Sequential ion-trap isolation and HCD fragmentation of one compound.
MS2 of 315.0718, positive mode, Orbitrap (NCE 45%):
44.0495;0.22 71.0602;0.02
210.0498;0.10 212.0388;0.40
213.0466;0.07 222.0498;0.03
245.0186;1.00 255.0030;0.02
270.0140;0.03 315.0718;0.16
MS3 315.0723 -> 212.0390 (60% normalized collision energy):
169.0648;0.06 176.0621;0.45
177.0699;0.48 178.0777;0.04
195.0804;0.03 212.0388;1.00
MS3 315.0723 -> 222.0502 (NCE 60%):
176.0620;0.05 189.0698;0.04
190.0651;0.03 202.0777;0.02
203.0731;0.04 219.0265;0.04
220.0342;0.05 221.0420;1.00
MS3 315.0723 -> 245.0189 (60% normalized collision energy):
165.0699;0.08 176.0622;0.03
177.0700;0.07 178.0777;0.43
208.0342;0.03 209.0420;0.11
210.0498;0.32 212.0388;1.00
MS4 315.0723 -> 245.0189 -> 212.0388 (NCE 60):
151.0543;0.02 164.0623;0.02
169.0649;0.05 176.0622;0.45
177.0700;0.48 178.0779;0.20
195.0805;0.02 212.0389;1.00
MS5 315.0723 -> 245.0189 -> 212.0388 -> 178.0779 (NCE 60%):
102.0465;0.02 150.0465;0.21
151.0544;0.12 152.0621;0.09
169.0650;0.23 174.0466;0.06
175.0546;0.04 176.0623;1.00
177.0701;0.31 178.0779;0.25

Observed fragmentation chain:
C17H16ClN2S+ -(C3H7N2S)-> C14H9Cl+
C17H16ClN2S+ -(C2H6ClN2)-> C15H10S+
C17H16ClN2S+ -(C3H6N2)-> C14H10ClS+ -(HS)-> C14H9Cl+
State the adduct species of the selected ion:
[M+H]+
What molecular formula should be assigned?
C17H15ClN2S
Can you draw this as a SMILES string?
Clc1ccc2c(c1)C(C1=NCCN1)c1ccccc1CS2
Identify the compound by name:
2-(2-chloro-6,11-dihydrodibenzo[b,e]thiepin-11-yl)-4,5-dihydro-1H-imidazole
